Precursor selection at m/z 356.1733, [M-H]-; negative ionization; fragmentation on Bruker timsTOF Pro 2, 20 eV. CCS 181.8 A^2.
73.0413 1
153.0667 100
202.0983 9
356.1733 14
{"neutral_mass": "357.1801", "formula": "C18H23N5O3", "fragments": "202.0983 C11H12N3O-; 153.0667 C7H9N2O2-", "groups": "amide, lactam, secondary amine, furan, pyrazole", "smiles": "c1(C2C(NCC(=O)NCc3ccco3)CC(=O)N2C2CC2)ccnn1C"}
